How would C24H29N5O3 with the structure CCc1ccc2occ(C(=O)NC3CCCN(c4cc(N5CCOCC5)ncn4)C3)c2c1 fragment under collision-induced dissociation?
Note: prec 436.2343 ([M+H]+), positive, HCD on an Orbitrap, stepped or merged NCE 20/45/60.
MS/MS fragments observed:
173.060|100.0 (C11H9O2+), 193.109|24.9 (C9H13N4O+)
219.124|22.5 (C11H15N4O+), 247.156|88.1 (C13H19N4O+)
256.133|4.8 (C16H18NO2+), 265.166|2.6
436.234|41.4 (C24H30N5O3+)
